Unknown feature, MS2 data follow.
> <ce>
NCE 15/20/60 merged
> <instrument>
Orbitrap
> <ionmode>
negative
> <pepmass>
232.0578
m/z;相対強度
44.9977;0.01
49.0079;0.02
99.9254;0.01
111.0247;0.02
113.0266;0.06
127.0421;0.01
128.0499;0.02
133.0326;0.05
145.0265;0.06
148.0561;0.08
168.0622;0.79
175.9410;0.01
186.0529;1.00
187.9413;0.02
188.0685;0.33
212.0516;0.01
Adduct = [M-H]-
Neutral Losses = CO2 (carbon dioxide) to 188.0685, CH2O2 (formic acid (or H2O + CO)) to 186.0529
Formula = C10H10F3NO2
Smiles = CNC(C(=O)O)c1ccc(C(F)(F)F)cc1
